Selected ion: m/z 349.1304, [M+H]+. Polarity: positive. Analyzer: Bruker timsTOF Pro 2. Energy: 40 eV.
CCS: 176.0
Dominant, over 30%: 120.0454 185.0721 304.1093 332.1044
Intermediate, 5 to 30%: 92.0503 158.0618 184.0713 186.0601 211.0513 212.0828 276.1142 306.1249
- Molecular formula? C19H16N4O3
- Suggested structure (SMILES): Cc1ccc(C(=O)Nc2ccc(Oc3cccc(C(N)=O)c3)nc2)cn1
